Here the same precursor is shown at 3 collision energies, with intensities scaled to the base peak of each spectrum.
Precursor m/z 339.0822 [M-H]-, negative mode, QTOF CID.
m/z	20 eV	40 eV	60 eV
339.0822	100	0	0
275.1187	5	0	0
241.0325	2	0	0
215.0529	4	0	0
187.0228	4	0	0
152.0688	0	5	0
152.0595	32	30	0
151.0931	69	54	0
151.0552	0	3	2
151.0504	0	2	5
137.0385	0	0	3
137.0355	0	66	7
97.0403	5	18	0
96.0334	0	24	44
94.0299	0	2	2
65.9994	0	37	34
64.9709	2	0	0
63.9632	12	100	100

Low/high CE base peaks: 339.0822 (C15H16FN2O4S-) / 63.9632 (O2S-).
Q: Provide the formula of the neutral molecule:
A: C15H17FN2O4S
Q: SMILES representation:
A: Cc1cc(NC(=O)C(C)S(=O)(=O)C(C)c2ccc(F)cc2)on1
